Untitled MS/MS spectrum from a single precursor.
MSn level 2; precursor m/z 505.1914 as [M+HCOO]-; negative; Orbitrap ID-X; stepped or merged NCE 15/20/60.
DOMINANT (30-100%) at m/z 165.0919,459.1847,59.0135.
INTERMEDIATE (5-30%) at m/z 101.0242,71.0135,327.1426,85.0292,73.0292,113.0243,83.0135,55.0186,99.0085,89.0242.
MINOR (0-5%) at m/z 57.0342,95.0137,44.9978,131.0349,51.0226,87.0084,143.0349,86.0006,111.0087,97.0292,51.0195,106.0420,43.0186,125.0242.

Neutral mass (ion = [M+HCOO]-): 505.1914 - 44.9982 = 460.1932 Da.
Mass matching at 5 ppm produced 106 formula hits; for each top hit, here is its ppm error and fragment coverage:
C18H24N10O5 +0.2 ppm, 99%
C22H33FO7S +0.2 ppm, 99%
C21H32O11 -2.7 ppm, 99%
Result: C21H32O11 (-2.7 ppm, RDBE 6). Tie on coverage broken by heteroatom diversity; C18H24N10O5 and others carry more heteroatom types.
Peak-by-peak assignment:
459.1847 C21H31O11-, loss of formic acid from the adduct (CH2O2)
165.0919 C10H13O2-, loss of C12H20O11
101.0242 C4H5O3-, loss of C18H28O10
71.0135 C3H3O2-, loss of C19H30O11
59.0135 C2H3O2-, loss of C20H30O11; acetate or sugar cross-ring ion
Fragment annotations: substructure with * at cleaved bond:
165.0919 *OC(C)CCc1ccc(O)cc1
101.0242 *C1OC(*)C(O)C1O
71.0135 *C(O)C(*)CO
NP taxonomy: Shikimates and Phenylpropanoids / Phenylethanoids (C6-C2) / Phenylethanoids
Which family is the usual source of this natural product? Betulaceae
The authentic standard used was 6''-Arabinosylrhododendrin, C21H32O11, SMILES CC(CCc1ccc(O)cc1)OC1OC(COC2OC(CO)C(O)C2O)C(O)C(O)C1O.
